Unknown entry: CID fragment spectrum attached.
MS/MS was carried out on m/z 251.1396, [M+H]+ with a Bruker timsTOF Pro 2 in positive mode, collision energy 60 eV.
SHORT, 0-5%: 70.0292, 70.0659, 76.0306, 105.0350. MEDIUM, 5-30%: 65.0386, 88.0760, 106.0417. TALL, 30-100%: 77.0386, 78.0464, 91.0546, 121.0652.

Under [M+H]+, neutral M equals 251.1396 - 1.0073 = 250.1323 Da.
formula_candidates=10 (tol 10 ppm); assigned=C13H18N2O3; error=+2.3 ppm; rdbe=6
How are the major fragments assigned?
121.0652 C8H9O+, loss of C5H10N2O2
91.0546 C7H7+, loss of C6H12N2O3; benzyl/tropylium
78.0464 C6H6+, loss of C7H13N2O3
77.0386 C6H5+, loss of C7H14N2O3; phenyl
65.0386 C5H5+, loss of C8H14N2O3
Top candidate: N-[(3-methoxyphenyl)methyl]morpholine-4-carboxamide, C13H18N2O3, SMILES COc1cccc(CNC(=O)N2CCOCC2)c1
